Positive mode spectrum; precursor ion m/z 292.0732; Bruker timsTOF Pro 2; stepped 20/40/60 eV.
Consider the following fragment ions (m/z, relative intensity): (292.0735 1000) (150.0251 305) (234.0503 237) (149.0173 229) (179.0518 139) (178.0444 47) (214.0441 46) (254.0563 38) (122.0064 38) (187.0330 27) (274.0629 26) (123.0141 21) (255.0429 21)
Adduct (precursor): [M+H]+
State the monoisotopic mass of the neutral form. 291.0653
Precursor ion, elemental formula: C11H13F3N3OS+
Peak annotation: 254.0563 C11H10F2N3S+; 149.0173 C7H5N2S+
Which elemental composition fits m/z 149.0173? C7H5N2S+
For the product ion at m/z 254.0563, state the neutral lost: FH3O
Elemental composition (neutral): C11H12F3N3OS
double_bond_equivalents: 6
Please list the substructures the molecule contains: alcohol; aniline nitrogen; thiophene; pyrimidine; trifluoromethyl
Canonical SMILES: Cc1csc2ncnc(NCC(C)(O)C(F)(F)F)c12
Identify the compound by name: 1,1,1-trifluoro-2-methyl-3-({5-methylthieno[2,3-d]pyrimidin-4-yl}amino)propan-2-ol
